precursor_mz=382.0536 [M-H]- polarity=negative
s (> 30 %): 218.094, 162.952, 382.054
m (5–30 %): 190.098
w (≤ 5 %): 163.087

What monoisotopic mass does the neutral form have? 383.0604
Candidate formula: C17H16Cl2FN3O2
List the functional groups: amide; benzene ring; pyridine; morpholine; aryl fluoride; aryl chloride
Write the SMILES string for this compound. C1COCCN1c1cc(CNC(=O)c2cc(F)c(Cl)cc2Cl)ccn1
Which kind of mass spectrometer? Bruker timsTOF Pro 2
Energy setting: 20 eV
CCS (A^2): 189.6
